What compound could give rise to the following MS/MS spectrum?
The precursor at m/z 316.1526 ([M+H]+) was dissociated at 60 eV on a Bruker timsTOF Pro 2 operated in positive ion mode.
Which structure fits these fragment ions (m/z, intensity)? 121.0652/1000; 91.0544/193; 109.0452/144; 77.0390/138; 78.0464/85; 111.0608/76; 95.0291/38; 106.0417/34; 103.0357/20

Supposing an [M+H]+ ion, M works out to 316.1526 - 1.0073 = 315.1453 Da.
formula_candidates=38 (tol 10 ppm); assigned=C16H20F3NO2; error=+2.3 ppm; rdbe=6
Identify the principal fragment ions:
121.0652 C8H9O+, loss of C8H12F3NO; methoxybenzyl
111.0608 C7H8F+, loss of C9H13F2NO2
109.0452 C7H6F+, loss of C9H15F2NO2
106.0417 C7H6O+, loss of C9H15F3NO
91.0544 C7H7+, loss of C9H14F3NO2; benzyl/tropylium
78.0464 C6H6+, loss of C10H15F3NO2
77.0390 C6H5+, loss of C10H16F3NO2; phenyl
The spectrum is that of 2-(4-methoxyphenyl)-N-[2-(trifluoromethyl)cyclohexyl]acetamide, C16H20F3NO2, SMILES COc1ccc(CC(=O)NC2CCCCC2C(F)(F)F)cc1.
